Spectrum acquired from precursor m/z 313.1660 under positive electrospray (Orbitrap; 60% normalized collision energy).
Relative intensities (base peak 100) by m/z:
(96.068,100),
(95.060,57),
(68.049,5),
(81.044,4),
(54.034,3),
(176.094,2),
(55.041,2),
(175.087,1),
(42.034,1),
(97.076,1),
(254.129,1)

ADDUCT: [M+H]+
FORMULA: C17H20N4O2
SMILES: CC(=O)Nc1c(OCc2cncn2C)n(C)c2c(C)cccc12
